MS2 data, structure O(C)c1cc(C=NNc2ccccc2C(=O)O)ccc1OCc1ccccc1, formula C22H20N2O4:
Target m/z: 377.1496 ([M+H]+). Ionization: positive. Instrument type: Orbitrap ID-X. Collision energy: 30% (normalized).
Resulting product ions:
242.1055;6,
240.1022;45,
185.0961;6,
181.0648;16,
163.0500;5,
153.0697;10,
138.0547;13,
137.0468;82,
120.0440;40,
107.0599;8,
94.0646;34,
91.0537;100
